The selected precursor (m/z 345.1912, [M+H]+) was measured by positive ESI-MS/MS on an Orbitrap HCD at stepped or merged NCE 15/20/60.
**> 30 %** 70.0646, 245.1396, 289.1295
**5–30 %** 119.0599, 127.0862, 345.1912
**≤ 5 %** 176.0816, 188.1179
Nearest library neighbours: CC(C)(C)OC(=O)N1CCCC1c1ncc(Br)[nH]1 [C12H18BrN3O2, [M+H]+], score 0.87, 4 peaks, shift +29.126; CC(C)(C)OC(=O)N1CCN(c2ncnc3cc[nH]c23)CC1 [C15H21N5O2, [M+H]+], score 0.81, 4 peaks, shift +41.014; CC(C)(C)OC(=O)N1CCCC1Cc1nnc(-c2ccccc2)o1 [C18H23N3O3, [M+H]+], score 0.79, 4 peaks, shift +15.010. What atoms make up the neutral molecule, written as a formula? C18H24N4O3. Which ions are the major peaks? 289.1295 C14H17N4O3+, 245.1396 C13H17N4O+, 127.0862 C6H11N2O+, 119.0599 C7H7N2+, 70.0646 C4H8N+. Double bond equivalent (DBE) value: 9. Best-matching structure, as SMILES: CC(C)(C)OC(=O)NCC(=O)N1CCC(n2cnc3ccccc32)C1.
